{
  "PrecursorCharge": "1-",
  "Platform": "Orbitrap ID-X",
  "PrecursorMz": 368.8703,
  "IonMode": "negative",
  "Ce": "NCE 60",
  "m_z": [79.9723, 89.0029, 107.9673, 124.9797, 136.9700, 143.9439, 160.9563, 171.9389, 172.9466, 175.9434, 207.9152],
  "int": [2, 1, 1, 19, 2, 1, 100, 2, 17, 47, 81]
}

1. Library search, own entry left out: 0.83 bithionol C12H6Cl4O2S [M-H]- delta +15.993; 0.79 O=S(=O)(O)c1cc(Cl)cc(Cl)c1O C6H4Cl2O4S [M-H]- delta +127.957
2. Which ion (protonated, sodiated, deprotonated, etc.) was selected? [M-H]-
3. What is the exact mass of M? 369.8792
4. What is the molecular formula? C12H6Cl4O3S
5. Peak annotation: 207.9152 C6H2Cl2O2S-, 172.9466 C6H2ClO2S-, 160.9563 C6H3Cl2O-, 124.9797 C6H2ClO-
6. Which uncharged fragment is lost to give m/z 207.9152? C6H3Cl2O
7. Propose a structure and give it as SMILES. Clc1cc(Cl)cc([S+]([O-])c2cc(Cl)cc(Cl)c2O)c1O
8. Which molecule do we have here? Bithionoloxide
